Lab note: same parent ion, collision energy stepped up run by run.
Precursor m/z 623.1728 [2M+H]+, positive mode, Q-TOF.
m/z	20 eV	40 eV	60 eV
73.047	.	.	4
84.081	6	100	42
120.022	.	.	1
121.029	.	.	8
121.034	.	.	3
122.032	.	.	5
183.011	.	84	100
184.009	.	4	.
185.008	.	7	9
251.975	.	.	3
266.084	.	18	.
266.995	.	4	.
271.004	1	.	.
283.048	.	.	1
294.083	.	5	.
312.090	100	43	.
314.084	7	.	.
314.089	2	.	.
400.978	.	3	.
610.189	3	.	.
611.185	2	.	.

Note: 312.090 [C14H18NO5S+] is the top peak at low CE, replaced by 183.011 [C8H7O3S+] once the energy is high.
FRAGMENTS: 312.090 C14H18NO5S+, 266.084 C13H16NO3S+, 183.011 C8H7O3S+, 84.081 C5H10N+
FORMULA: C14H17NO5S
SMILES: CC(C(=O)O)N(C(=O)c1ccc(S(C)(=O)=O)cc1)C1CC1
